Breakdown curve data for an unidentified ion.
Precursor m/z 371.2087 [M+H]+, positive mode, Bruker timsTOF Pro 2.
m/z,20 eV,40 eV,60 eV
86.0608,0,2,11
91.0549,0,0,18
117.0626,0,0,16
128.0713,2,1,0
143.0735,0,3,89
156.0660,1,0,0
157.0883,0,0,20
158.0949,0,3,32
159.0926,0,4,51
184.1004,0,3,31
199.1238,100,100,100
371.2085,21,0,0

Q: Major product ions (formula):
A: 199.1238 C13H15N2+, 184.1004 C12H12N2+, 159.0926 C10H11N2+, 157.0883 C11H11N+, 143.0735 C10H9N+, 91.0549 C7H7+, 86.0608 C4H8NO+
Q: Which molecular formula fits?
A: C20H26N4O3
Q: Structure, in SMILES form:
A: CC(=O)N1CC(O)CC1C(=O)NC(C)c1ccc(-n2nc(C)cc2C)cc1
